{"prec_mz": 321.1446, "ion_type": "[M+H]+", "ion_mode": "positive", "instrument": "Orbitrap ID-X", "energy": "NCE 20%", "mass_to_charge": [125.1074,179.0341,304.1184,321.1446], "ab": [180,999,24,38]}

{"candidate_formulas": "C12H16F4N6 (+0.2 ppm), C16H20N2O5 (+0.3 ppm), C8H22ClFN6O4 (-0.6 ppm), C12H24F3O4P (+2.8 ppm), C17H21FN2OS (+4.6 ppm); 25 CHNOPSFCl formulas within 5 ppm", "formula": "C16H20N2O5", "rdbe": "8", "smiles": "NC(=O)C1CCCC(NC(=O)c2ccc(OCC(=O)O)cc2)C1"}
